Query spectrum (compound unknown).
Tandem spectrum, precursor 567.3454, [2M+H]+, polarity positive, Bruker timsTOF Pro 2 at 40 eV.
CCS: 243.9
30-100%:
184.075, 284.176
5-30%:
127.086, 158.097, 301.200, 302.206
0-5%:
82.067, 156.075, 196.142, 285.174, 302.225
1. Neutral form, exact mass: 283.1685
2. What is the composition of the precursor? C34H43N6O2+
3. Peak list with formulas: 284.176 C17H22N3O+, 184.075 C12H10NO+, 158.097 C11H12N+, 127.086 C6H11N2O+, 82.067 C5H8N+
4. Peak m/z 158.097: C11H12N+
5. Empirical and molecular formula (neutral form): C17H21N3O
6. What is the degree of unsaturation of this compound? 9
7. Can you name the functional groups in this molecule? amide; primary amine; benzene ring; pyrrolidine
8. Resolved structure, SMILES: O=C(c1ccc(-c2ccccc2)n1C)N1CCC(CN)C1
9. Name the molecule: 1-[1-(1-methyl-5-phenyl-1H-pyrrole-2-carbonyl)pyrrolidin-3-yl]methanamine
